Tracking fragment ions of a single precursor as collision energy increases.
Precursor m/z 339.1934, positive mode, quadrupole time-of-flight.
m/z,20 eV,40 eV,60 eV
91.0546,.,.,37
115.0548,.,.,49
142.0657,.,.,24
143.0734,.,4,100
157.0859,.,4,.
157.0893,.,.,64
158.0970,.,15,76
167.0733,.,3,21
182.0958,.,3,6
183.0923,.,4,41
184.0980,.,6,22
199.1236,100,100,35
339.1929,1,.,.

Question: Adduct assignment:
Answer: [M+H]+
Question: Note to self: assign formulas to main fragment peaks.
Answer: 199.1236 C13H15N2+; 183.0923 C12H11N2+; 167.0733 C12H9N+; 91.0546 C7H7+
Question: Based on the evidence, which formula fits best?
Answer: C18H22N6O
Question: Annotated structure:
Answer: Cc1ccccc1-n1nc(C)c(CN(C)C(=O)Cn2cncn2)c1C
